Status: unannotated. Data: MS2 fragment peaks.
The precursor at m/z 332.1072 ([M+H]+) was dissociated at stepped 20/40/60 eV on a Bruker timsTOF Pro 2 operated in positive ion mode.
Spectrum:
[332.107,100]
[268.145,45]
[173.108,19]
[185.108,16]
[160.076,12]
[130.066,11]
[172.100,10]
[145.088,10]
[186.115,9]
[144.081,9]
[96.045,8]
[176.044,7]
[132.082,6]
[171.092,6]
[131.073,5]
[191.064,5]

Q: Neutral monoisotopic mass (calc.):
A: 331.0991
Q: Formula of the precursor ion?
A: C16H18N3O3S+
Q: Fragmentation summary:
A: 191.064 C10H11N2S+, 173.108 C11H13N2+, 172.100 C11H12N2+, 171.092 C11H11N2+, 96.045 C5H6NO+
Q: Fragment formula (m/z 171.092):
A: C11H11N2+
Q: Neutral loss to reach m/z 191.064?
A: C6H7NO3
Q: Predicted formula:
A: C16H17N3O3S
Q: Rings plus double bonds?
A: 10
Q: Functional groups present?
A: benzene ring; imidazole
Q: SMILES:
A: Cc1cc(C)cc(-n2ccnc2S(=O)(=O)Cc2cc(C)on2)c1
